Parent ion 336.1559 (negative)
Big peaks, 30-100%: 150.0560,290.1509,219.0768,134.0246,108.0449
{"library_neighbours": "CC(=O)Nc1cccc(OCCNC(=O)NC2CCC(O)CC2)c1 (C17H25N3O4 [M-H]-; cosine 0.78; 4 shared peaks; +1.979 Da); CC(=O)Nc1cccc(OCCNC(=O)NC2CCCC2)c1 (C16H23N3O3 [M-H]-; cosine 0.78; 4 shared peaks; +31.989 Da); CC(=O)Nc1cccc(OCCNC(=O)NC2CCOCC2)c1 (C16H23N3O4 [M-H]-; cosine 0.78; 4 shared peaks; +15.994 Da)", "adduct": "[M+HCOO]-", "formula": "C15H21N3O3", "precursor_ion": "C16H22N3O5-", "fragments": "290.1509 C15H20N3O3-; 219.0768 C11H11N2O3-; 150.0560 C8H8NO2-; 134.0246 C7H4NO2-; 108.0449 C6H6NO-", "neutral_losses": "CH2O2 (formic acid from the adduct) to 290.1509", "groups": "amide, urea, benzene ring, pyrrolidine", "smiles": "N1(C(=O)NCCOc2cccc(NC(C)=O)c2)CCCC1", "name": "N-[2-(3-acetamidophenoxy)ethyl]pyrrolidine-1-carboxamide", "instrument": "Bruker timsTOF Pro 2", "collision_energy": "20/40/60 eV combined", "ccs": "179.6"}
